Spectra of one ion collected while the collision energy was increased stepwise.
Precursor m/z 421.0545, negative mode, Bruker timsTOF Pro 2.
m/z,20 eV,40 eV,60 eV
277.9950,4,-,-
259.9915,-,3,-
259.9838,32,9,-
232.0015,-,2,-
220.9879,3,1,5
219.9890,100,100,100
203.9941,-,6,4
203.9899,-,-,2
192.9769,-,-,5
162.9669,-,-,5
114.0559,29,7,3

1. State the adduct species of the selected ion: [M+HCOO]-
2. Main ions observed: 259.9838 C12H6NO2S2-; 114.0559 C5H8NO2-
3. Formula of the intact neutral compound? C17H16N2O4S2
4. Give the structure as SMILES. Cc1nc2c(cc(OCC(=O)OCC(=O)NC3CC3)c3ccsc32)s1
